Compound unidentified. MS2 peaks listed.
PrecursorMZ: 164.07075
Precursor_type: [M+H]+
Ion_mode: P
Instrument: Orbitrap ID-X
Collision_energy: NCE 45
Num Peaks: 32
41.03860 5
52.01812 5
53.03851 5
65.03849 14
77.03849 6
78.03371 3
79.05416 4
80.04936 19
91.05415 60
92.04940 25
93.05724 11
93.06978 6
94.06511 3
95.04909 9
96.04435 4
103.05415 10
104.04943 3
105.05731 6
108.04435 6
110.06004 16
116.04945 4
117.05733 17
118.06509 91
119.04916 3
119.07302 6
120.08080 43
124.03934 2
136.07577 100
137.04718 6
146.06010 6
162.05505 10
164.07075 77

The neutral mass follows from [M+H]+ as 164.07075 - 1.0073 = 163.0635 Da.
We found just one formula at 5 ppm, C9H9NO2, with +0.9 ppm error and RDBE 6.
Fragment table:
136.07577 C8H10NO+, loss of carbon monoxide (CO)
120.08080 C8H10N+, loss of carbon dioxide (CO2)
118.06509 C8H8N+, loss of formic acid (or H2O + CO) (CH2O2)
117.05733 C8H7N+, loss of CH3O2
110.06004 C6H8NO+, loss of C3H2O
103.05415 C8H7+, loss of CH3NO2
93.05724 C6H7N+, loss of C3H3O2
92.04940 C6H6N+, loss of C3H4O2
80.04936 C5H6N+, loss of C4H4O2
Annotation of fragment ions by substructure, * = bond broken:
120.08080 *c1cncc(C2CC2)c1
118.06509 *c1cncc(C2CC2)c1
117.05733 *c1cncc(C2CC2)c1
80.04936 *c1cncc(*)c1
We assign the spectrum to 5-cyclopropylnicotinic acid, formula C9H9NO2, SMILES O=C(O)c1cncc(C2CC2)c1.
